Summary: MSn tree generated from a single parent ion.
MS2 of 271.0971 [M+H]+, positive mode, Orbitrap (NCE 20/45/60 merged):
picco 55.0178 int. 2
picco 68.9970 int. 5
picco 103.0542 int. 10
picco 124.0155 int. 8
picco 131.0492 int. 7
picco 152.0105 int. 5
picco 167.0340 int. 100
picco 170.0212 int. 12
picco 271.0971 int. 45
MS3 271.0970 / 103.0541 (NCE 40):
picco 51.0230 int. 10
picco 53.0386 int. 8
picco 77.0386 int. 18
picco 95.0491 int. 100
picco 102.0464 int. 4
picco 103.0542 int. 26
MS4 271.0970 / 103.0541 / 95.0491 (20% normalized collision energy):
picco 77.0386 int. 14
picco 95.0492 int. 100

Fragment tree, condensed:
C16H15O4+, minus C8H8O4 gives C8H7+
Identify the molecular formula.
C16H14O4
Chemical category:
Phenylpropanoids and polyketides > Flavonoids > O-methylated flavonoids
What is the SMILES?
COc1cc(O)cc2c1C(=O)CC(c1ccccc1)O2
What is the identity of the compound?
Alpinetin
Natural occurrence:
Boesenbergia rotunda, Alpinia mutica, Mikania micrantha, Etlingera elatior and 11 more
